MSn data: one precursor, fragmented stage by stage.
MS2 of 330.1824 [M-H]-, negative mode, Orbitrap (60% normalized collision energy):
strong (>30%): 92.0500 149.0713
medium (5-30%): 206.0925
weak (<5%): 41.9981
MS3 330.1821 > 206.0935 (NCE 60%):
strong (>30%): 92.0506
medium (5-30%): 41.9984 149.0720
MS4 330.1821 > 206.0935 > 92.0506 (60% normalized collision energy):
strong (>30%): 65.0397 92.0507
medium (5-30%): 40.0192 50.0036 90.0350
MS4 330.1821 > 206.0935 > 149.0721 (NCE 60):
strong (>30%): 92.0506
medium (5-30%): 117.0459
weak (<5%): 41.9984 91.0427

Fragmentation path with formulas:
C18H24N3O3- -(C8H12O)-> C10H12N3O2- -(C4H6N2O2)-> C6H6N-
C18H24N3O3- -(C8H12O)-> C10H12N3O2- -(C2H3NO)-> C8H9N2O-
{"formula": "C18H25N3O3", "smiles": "CNC(=O)c1ccc(NC(=O)CNC(=O)CCC2CCCC2)cc1"}
